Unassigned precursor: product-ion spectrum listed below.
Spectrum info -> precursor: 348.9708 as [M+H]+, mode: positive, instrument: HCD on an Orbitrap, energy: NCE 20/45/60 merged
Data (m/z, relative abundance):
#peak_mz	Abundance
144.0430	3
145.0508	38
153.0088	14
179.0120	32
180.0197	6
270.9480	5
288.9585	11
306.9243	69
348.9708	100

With [M+H]+ as the ion type, we get M = 348.9708 - 1.0073 = 347.9635.
Allowing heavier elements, C10H10ClIN4 fits at -1.0 ppm (RDBE 7).
Fragments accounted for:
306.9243 C7H5ClIN4+, loss of propene (C3H6)
270.9480 C7H4IN4+, loss of C3H7Cl
180.0197 C7H5ClN4+, loss of C3H6I
179.0120 C7H4ClN4+, loss of C3H7I
145.0508 C7H5N4+, loss of C3H6ClI
144.0430 C7H4N4+, loss of C3H7ClI
So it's CC(C)n1cc(-c2ccnc(Cl)n2)c(I)n1, which fits C10H10ClIN4.
